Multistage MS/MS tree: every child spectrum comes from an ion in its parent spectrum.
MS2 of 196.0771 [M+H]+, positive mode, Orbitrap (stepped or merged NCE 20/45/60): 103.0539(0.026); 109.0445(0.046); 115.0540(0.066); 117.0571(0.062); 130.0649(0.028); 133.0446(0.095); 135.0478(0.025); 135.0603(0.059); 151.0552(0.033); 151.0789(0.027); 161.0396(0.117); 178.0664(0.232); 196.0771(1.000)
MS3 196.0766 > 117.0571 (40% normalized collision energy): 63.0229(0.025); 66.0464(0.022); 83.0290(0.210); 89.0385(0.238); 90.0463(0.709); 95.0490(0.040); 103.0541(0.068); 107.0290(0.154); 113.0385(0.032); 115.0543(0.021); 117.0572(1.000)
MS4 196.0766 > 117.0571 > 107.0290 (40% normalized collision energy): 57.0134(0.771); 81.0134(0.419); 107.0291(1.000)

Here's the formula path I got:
C10H11FNO2+ -(C2H4FO2)-> C8H7N+
Proposed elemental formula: C10H10FNO2
Give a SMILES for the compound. O=C(O)c1cc(F)cc2c1CNCC2
